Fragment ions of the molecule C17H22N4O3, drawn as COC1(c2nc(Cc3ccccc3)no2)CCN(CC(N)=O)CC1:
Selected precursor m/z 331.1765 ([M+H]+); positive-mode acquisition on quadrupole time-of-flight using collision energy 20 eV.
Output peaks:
# m/z	Intensität
299.151	1000
331.177	997
242.130	260
286.156	228
213.103	159
254.130	113
139.087	85
87.056	59
91.055	30
Ion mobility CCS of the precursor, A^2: 184.5
